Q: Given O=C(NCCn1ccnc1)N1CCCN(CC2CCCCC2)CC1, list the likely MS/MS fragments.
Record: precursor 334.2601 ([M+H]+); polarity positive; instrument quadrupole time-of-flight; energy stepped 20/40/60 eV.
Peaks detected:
large, >30%: 266.223; 197.201; 334.261; 138.066
medium, 5-30%: 127.087; 154.159; 195.185; 113.071
Collision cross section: 176.6
